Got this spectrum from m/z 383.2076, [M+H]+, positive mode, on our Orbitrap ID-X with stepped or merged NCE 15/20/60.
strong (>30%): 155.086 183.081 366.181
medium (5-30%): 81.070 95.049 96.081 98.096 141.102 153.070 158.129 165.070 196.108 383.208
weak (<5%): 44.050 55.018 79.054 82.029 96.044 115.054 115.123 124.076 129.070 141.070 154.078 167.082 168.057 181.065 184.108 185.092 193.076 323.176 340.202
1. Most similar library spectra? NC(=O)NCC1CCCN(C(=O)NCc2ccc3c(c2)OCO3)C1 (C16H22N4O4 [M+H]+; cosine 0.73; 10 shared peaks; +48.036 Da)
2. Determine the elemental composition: C21H26N4O3
3. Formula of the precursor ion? C21H27N4O3+
4. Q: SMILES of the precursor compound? NC(=O)NCC1CCCN(C(=O)NCc2ccccc2Oc2ccccc2)C1
